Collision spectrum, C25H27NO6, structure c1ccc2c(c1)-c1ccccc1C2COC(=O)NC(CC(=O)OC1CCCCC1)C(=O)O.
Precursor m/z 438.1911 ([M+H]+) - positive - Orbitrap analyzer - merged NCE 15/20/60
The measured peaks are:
74.023 213
88.039 193
116.034 83
134.045 698
178.035 209
178.078 367
179.086 999
216.123 101
